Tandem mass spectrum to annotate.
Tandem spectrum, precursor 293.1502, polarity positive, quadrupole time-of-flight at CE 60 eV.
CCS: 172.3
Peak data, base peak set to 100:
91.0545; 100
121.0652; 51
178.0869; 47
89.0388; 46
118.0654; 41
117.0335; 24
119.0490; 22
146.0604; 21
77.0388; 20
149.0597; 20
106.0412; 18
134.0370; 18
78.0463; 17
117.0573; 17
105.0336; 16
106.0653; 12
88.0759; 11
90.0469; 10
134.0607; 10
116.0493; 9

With [M+H]+ as the ion type, we get M = 293.1502 - 1.0073 = 292.1429.
23 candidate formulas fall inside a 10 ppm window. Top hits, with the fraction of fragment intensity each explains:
C15H20N2O4 +2.1 ppm, 100%
C13H17FN6O -6.4 ppm, 97%
C15H21ClN4 -8.7 ppm, 91%
The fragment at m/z 134.0370 argues against C13H17FN6O, since only C15H20N2O4 gives a fit, namely C8H6O2+.
Fragments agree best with C15H20N2O4, which has 7 rings plus double bonds and a +2.1 ppm error.
Subformula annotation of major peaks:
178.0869 C10H12NO2+, loss of C5H9NO2
121.0652 C8H9O+, loss of C7H12N2O3
119.0490 C8H7O+, loss of C7H14N2O3
118.0654 C8H8N+, loss of C7H13NO4
117.0335 C8H5O+, loss of C7H16N2O3
91.0545 C7H7+, loss of C8H14N2O4
89.0388 C7H5+, loss of C8H16N2O4
Bond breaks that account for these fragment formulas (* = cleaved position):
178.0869 *CNc1cc(C(=O)OC)ccc1C
121.0652 *C(=O)c1ccc(C)c(*)c1
119.0490 *C(=O)c1ccc(C)c(*)c1
118.0654 *CNc1cc(*)ccc1C
The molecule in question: methyl 4-methyl-3-{[2-(morpholin-4-yl)-2-oxoethyl]amino}benzoate (C15H20N2O4), SMILES COC(=O)c1ccc(C)c(NCC(=O)N2CCOCC2)c1.
